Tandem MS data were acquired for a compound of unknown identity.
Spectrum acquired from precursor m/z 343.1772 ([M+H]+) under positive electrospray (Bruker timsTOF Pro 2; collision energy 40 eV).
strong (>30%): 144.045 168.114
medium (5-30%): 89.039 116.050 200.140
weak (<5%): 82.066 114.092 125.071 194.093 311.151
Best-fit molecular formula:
C18H22N4O3
Structure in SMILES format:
COCCN1C(=O)NC2CN(C(=O)c3cc4ccccc4[nH]3)CCC21
Annotated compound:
(3aR,7aS)-5-(1H-indole-2-carbonyl)-1-(2-methoxyethyl)-octahydro-1H-imidazo[4,5-c]pyridin-2-one
